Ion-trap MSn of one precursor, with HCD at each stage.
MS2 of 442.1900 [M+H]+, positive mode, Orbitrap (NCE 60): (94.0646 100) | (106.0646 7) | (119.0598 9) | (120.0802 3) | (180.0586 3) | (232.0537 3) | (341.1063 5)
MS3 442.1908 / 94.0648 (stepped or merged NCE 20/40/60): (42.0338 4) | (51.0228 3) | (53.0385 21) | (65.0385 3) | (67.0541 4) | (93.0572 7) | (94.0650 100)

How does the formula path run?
C22H28N5O3S+, minus C16H20N4O3S gives C6H8N+
1. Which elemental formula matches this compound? C22H27N5O3S
2. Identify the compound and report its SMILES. COc1ccc(-n2c(Cc3cccn3C)nnc2SCC(=O)NCC2CCCO2)cc1
